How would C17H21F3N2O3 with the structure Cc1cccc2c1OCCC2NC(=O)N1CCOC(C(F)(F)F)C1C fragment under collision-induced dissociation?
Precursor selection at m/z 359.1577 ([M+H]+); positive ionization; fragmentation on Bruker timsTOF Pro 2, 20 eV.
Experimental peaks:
HIGH (30-100%): [147.082]
MID (5-30%): [213.086 [C7H12F3N2O2+]]
LOW (0-5%): [119.087, 359.159 [C17H22F3N2O3+]]
CCS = 180.4
